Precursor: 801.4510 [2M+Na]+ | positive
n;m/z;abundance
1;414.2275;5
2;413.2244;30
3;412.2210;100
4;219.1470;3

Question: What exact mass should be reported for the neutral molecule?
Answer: 389.2315
Question: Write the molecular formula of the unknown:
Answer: C21H31N3O4
Question: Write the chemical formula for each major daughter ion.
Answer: 412.2210 C21H31N3NaO4+
Question: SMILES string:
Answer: CCOC(=O)c1c(C)[nH]c(C(=O)N2CCN(C(=O)CC3CCCC3)CC2)c1C
Question: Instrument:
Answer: Bruker timsTOF Pro 2
Question: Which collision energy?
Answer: 40 eV
Question: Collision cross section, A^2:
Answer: 279.8
